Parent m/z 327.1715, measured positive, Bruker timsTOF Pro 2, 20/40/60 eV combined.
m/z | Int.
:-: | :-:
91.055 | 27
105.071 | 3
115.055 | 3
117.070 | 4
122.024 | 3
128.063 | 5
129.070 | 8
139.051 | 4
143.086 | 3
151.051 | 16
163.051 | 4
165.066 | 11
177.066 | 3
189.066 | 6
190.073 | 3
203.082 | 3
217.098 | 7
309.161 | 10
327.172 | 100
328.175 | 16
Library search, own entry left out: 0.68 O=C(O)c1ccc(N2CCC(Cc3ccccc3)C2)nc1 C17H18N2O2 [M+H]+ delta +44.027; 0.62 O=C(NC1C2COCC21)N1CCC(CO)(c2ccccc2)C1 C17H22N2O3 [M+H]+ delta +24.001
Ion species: [M+H]+
Give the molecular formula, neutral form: C19H22N2O3
Substructures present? carboxylic acid, alcohol, benzene ring, pyridine, piperidine
Can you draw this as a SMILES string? O=C(O)c1ccc(N2CCCC(CO)(Cc3ccccc3)C2)nc1
